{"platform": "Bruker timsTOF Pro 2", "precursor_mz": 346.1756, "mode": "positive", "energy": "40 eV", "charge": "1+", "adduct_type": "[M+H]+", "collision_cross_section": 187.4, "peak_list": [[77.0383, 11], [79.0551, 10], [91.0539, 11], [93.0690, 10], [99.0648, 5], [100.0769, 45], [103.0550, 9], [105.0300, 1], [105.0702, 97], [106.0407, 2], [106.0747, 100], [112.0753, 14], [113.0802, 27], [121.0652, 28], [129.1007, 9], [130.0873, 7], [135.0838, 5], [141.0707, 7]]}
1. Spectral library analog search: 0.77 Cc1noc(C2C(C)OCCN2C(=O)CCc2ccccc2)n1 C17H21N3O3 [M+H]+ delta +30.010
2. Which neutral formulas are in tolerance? C18H23N3O4 (-1.5 ppm), C19H19N7 (-5.4 ppm), C13H29ClFN3O2S (+8.7 ppm); 47 CHNOPSFCl formulas within 10 ppm
3. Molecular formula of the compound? C18H23N3O4
4. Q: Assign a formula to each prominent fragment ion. 121.0652 C8H9O+; 112.0753 C6H10NO+; 105.0702 C8H9+; 100.0769 C5H10NO+; 93.0690 C7H9+; 91.0539 C7H7+; 79.0551 C6H7+; 77.0383 C6H5+
5. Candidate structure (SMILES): CC1OCCN(C(=O)CCc2ccccc2OC)C1c1nc(C)no1
6. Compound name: 3-(2-methoxyphenyl)-1-[(2R,3S)-2-methyl-3-(3-methyl-1,2,4-oxadiazol-5-yl)morpholin-4-yl]propan-1-one
